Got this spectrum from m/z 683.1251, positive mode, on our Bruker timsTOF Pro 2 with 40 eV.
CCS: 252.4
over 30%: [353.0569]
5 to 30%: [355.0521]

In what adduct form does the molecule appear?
[2M+Na]+
Top-ranked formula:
C16H14N2O4S
